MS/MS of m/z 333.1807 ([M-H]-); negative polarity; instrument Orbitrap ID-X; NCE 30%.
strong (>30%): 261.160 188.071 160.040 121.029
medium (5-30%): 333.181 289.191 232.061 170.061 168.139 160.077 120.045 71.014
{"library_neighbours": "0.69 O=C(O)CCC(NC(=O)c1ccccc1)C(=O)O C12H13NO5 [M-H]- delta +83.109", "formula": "C18H26N2O4", "fragments": "261.160 C15H21N2O2-, 232.061 C12H10NO4-, 188.071 C11H10NO2-, 170.061 C11H8NO-, 160.077 C10H10NO-, 160.040 C9H6NO2-, 120.045 C7H6NO-, 71.014 C3H3O2-", "class": "Carboxylic acids and derivatives / Amino acids, peptides, and analogues", "smiles": "c1ccc(C(=O)NC(CCC(=O)O)C(=O)N(CCC)CCC)cc1", "name": "proglumide"}
